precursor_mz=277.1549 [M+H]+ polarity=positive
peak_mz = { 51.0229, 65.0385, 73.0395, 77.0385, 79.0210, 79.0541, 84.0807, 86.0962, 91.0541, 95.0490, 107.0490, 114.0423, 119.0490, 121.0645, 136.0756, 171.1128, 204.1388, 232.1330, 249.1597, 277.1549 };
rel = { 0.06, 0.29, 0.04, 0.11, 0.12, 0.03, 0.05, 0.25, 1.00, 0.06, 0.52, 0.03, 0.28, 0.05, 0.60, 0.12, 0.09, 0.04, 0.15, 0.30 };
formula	C15H20N2O3
fragments	249.1597 C14H21N2O2+, 171.1128 C8H15N2O2+, 136.0756 C8H10NO+, 119.0490 C8H7O+, 107.0490 C7H7O+, 91.0541 C7H7+, 86.0962 C5H12N+, 65.0385 C5H5+
diagnostic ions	136.0756 = tyrosine immonium, 107.0490 = hydroxybenzyl, 91.0541 = benzyl/tropylium, 86.0962 = leucine/isoleucine immonium
rdbe	7
smiles	CC(C)CC1NC(=O)C(Cc2ccc(O)cc2)NC1=O
name	cyclo(L-Tyr-L-Leu)
instrument	Orbitrap ID-X, MSn scans merged into one pseudo-MS2
collision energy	NCE 20/30/40/60 merged
